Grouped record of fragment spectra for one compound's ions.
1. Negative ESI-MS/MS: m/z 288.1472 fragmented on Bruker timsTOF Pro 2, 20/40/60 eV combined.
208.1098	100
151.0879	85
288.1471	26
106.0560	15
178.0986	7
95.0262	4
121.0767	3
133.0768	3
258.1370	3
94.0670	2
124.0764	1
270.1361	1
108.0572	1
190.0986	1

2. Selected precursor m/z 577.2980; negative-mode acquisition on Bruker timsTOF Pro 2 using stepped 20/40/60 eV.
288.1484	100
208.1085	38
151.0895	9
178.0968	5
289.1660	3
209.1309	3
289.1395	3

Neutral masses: 289.1545 from 288.1472 as [M-H]-, 289.1526 from 577.2980 as [2M-H]-.
Formula: C14H19N5O2
Fragments: from the [2M-H]- precursor, 288.1484 C14H18N5O2-, 208.1085 C10H14N3O2-, 178.0968 C9H12N3O-, 151.0895 C8H11N2O-
Smiles: CN(Cc1cc[nH]n1)C(=O)C1CCCOC1c1cn[nH]c1
